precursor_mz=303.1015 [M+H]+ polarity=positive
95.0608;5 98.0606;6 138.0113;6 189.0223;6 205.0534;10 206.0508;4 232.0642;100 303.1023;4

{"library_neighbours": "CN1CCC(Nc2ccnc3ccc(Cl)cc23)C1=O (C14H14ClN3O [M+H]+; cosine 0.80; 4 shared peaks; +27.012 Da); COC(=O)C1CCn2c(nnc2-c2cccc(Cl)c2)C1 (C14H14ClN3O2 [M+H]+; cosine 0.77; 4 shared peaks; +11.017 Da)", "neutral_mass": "302.0934", "candidate_formulas": "C15H15ClN4O (+2.6 ppm), C14H19ClO5 (+7.0 ppm), C12H25Cl2O2P (-8.9 ppm); 56 CHNOPSFCl formulas within 10 ppm", "formula": "C15H15ClN4O", "fragments": "232.0642 C12H11ClN3+; 189.0223 C10H6ClN2+; 98.0606 C5H8NO+; 95.0608 C5H7N2+", "name": "3-{[2-(3-chlorophenyl)pyrimidin-4-yl]amino}-1-methylpyrrolidin-2-one", "smiles": "c1ccc(Cl)cc1-c1nccc(NC2CCN(C)C2=O)n1", "instrument": "Bruker timsTOF Pro 2", "collision_energy": "40 eV", "ccs": "173.8"}
